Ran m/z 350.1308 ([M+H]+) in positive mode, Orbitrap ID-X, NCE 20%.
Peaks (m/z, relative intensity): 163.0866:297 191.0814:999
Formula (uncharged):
C17H17F2N3O3
Label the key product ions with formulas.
191.0814 C10H11N2O2+; 163.0866 C9H11N2O+
RDBE:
10
Enter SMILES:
CC(C(=O)Nc1cccc(OC(F)F)c1)n1nc2c(cc1=O)CCC2
